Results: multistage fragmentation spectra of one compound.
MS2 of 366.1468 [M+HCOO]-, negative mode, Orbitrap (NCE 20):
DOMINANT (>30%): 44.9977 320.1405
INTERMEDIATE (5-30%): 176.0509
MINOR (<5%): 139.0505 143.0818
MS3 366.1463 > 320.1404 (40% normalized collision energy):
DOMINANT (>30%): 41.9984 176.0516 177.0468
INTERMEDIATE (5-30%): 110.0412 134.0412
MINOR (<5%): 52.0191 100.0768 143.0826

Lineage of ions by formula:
C17H21FN3O5- -(CH2O2)-> C16H19FN3O3-
Which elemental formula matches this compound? C16H20FN3O3. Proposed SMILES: C1CC(O)CCN1C(=O)NC1CC(=O)N(c2cccc(F)c2)C1.
